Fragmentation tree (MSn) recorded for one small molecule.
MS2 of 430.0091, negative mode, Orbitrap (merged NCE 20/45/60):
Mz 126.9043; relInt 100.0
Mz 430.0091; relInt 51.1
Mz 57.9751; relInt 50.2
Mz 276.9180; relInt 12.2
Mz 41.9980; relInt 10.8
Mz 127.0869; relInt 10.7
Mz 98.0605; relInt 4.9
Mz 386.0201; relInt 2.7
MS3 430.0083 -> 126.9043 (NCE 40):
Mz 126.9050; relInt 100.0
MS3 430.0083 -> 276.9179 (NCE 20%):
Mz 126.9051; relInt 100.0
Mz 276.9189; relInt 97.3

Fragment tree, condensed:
C15H17IN3O2S- -(C15H17N3O2S)-> I-
- Determine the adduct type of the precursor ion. [M-H]-
- Which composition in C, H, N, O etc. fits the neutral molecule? C15H18IN3O2S
- Output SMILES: CCC1C(=O)NCCN1C(=S)NC(=O)c1ccc(C)c(I)c1
- What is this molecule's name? N-(2-ethyl-3-oxopiperazine-1-carbonothioyl)-3-iodo-4-methylbenzamide
